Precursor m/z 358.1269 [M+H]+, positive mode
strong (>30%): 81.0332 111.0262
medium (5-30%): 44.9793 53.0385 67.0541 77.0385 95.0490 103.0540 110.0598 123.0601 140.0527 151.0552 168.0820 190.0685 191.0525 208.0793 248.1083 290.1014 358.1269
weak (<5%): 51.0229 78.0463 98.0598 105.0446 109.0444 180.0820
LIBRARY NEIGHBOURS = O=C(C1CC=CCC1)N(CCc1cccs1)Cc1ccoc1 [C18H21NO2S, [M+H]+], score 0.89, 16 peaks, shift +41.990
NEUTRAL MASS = 357.1199
CANDIDATE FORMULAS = C20H20FNO2S (-0.7 ppm), C15H20F5NOS (+2.9 ppm), C13H23ClF2N3O2P (+3.3 ppm), C10H21FN5O6P (-4.8 ppm); 38 CHNOPSFCl formulas within 5 ppm
FORMULA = C20H20FNO2S
DIAGNOSTIC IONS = 77.0385 = phenyl
RDBE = 11
SMILES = O=C(CCc1ccccc1F)N(CCc1cccs1)Cc1ccoc1
INSTRUMENT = Orbitrap ID-X, MSn scans merged into one pseudo-MS2
COLLISION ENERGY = stepped or merged NCE 20/30/40/60
